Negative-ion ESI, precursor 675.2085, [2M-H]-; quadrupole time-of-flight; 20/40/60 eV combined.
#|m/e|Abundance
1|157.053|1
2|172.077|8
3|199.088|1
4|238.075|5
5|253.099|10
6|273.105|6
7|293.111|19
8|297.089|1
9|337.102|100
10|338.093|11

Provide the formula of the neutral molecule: C16H16F2N2O4
Q: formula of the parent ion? C32H31F4N4O8-
Exercise: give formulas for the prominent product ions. 253.099 C15H13N2O2-, 172.077 C11H10NO-
Structure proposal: COc1ccc2cc(C(=O)NC(CC(F)F)C(=O)O)c(C)nc2c1
